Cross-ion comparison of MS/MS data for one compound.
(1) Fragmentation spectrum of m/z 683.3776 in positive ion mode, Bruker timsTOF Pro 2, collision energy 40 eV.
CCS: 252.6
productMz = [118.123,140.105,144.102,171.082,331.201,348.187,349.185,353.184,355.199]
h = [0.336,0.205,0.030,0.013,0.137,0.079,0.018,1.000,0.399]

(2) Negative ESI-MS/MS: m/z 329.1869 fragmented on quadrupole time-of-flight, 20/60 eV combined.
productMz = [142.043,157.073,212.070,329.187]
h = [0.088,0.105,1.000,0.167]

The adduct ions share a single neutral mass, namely 330.1942 from 683.3776 as [2M+Na]+, 330.1942 from 329.1869 as [M-H]-.
1. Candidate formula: C19H26N2O3
2. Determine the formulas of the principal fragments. from the [M-H]- precursor, 212.070 C13H10NO2-; 142.043 C10H6O-
3. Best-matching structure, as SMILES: COc1ccc2cc(CNC(=O)N(CC(C)O)C(C)C)ccc2c1
